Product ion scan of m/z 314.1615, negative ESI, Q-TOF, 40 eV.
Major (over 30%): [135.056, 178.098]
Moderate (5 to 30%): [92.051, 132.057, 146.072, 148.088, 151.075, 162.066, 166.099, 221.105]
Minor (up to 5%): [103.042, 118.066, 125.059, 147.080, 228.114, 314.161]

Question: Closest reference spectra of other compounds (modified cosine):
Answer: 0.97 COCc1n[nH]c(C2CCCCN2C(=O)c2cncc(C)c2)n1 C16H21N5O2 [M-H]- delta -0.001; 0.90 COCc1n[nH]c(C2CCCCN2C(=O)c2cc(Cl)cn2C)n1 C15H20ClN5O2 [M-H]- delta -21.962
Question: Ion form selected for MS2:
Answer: [M-H]-
Question: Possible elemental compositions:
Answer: C13H25ClF3N3 (-0.4 ppm), C11H21F4N5O (+1.8 ppm), C12H26FNO7 (-1.8 ppm), C16H21N5O2 (-2.4 ppm), C13H27F2NO3S (+2.6 ppm); 23 CHNOPSFCl formulas within 10 ppm
Question: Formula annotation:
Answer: C16H21N5O2
Question: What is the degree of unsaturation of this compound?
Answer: 9
Question: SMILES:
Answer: COCc1n[nH]c(C2CCCCN2C(=O)c2ccc(C)nc2)n1
